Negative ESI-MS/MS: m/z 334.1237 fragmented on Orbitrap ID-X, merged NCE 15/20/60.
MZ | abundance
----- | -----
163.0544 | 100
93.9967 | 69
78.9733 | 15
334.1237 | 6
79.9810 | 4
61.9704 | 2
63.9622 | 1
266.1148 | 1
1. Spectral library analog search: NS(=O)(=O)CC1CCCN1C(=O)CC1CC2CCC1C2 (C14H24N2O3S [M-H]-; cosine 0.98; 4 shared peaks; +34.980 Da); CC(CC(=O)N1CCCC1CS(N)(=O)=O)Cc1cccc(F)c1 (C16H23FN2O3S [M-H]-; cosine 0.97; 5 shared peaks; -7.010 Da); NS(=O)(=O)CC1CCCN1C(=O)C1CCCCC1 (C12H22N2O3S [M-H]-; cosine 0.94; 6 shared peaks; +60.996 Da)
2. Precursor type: [M-H]-
3. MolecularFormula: C16H21N3O3S
4. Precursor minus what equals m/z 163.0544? C11H9NO
5. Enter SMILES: C12Cc3ccccc3C1C2NC(=O)N1CCCC1CS(N)(=O)=O
